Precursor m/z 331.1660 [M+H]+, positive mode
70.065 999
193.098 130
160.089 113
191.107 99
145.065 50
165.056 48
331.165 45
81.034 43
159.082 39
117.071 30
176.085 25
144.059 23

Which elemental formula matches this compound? C18H22N2O4. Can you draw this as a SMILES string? COc1ccc(C2CCCN2C(=O)NCc2ccoc2)cc1OC. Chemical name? 2-(3,4-dimethoxyphenyl)-N-[(furan-3-yl)methyl]pyrrolidine-1-carboxamide. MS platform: Bruker timsTOF Pro 2. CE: 20/40/60 eV combined. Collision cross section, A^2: 176.6.
